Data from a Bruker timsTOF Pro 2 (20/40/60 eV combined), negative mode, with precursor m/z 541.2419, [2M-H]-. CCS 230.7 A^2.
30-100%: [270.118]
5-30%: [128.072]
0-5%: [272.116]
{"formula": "C13H21NO3S", "fragments": "270.118 C13H20NO3S-, 128.072 C6H10NO2-", "smiles": "CC1(C(=O)O)CCN(C(=O)CC2CCSCC2)C1"}
